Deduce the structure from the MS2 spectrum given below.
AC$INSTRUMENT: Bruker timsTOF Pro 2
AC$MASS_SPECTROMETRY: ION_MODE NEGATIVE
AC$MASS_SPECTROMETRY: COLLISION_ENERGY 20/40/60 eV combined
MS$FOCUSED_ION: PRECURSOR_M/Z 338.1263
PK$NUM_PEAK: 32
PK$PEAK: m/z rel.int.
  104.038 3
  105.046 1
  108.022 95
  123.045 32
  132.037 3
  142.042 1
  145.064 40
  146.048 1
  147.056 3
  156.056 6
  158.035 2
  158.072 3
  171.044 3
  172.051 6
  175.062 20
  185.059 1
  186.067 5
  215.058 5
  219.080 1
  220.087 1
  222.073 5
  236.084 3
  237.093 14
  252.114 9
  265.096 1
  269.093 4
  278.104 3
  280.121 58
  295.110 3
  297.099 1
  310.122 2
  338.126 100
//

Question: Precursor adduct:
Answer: [M-H]-
Question: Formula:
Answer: C17H17N5O3
Question: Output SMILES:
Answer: c1cccc(OC)c1OCC(=O)Nc1cccc(-n2nnnc2C)c1
